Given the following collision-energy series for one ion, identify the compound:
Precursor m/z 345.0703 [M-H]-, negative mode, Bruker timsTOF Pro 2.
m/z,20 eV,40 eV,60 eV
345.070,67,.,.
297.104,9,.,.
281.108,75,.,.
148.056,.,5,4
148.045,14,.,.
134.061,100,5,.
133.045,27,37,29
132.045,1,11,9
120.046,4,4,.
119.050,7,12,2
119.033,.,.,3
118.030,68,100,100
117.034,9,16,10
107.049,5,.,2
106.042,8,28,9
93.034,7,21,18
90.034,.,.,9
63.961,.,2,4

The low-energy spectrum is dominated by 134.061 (C8H8NO-), the high-energy spectrum by 118.030 (C7H4NO-).
Question: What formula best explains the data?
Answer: C17H15FN2O3S
Question: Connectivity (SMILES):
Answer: O=S(=O)(Cc1noc2ccccc12)NC1CCc2ccc(F)cc21
